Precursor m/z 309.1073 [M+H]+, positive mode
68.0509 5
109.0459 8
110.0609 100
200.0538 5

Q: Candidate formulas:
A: C15H17FN2O2S (+1.8 ppm), C13H22FO3PS (-3.6 ppm), C10H20N4O3S2 (+7.6 ppm), C8H17F4N4O2P (-8.1 ppm); 51 CHNOPSFCl formulas within 10 ppm
Q: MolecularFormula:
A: C15H17FN2O2S
Q: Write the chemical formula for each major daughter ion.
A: 200.0538 C9H11FNOS+, 109.0459 C7H6F+, 68.0509 C4H6N+
Q: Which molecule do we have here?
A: 2-{[(3,5-dimethyl-1,2-oxazol-4-yl)methyl]sulfanyl}-N-[(4-fluorophenyl)methyl]acetamide
Q: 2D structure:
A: Cc1noc(C)c1CSCC(=O)NCc1ccc(F)cc1
Q: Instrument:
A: Bruker timsTOF Pro 2
Q: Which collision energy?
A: stepped 20/40/60 eV
Q: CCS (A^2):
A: 161.0
